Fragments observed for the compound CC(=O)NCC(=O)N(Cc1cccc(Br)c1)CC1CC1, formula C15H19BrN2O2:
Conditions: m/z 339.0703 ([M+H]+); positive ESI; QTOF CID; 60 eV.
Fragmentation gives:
(89.040, 14) [C7H5+]
(90.047, 28) [C7H6+]
(168.965, 100) [C7H6Br+]
Ion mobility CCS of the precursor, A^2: 168.8
